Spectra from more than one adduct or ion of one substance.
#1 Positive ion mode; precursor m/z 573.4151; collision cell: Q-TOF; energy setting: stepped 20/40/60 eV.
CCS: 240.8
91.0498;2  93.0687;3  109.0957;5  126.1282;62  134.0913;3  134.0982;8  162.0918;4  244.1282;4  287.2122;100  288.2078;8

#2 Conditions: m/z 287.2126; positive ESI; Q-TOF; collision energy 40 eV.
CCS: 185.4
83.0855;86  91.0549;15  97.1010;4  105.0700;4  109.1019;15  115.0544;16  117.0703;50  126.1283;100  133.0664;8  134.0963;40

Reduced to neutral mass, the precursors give 286.2039 from 573.4151 as [2M+H]+; 286.2053 from 287.2126 as [M+H]+.
Determine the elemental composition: C18H26N2O. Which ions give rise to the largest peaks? from the [2M+H]+ precursor, 287.2122 C18H27N2O+; 162.0918 C10H12NO+; 134.0982 C9H12N+; 126.1282 C8H16N+. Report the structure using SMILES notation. C1CCCC(CC(N)C(=O)NC2CC2c2ccccc2)C1.
